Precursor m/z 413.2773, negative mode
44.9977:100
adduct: [M+HCOO]-
formula: C19H36N4O3
precursor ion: C20H37N4O5-
smiles: CC(CNC(=O)NCC1(N2CCOCC2)CCCCC1)N1CCOCC1
instrument: Orbitrap ID-X
collision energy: 60% (normalized)
